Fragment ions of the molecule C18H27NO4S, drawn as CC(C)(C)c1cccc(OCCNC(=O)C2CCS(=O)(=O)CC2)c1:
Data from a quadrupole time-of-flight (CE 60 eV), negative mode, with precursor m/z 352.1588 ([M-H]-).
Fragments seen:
149.097 ... 999
134.073 ... 406
133.066 ... 666
